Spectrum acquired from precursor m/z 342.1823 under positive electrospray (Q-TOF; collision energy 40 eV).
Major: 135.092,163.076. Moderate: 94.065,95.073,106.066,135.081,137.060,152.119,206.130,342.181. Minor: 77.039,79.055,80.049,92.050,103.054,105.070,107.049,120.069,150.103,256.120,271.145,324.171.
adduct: [M+H]+
formula: C19H23N3O3
smiles: N(Cc1cccc(N(C)C)n1)C(=O)C1COc2cc(OC)ccc2C1
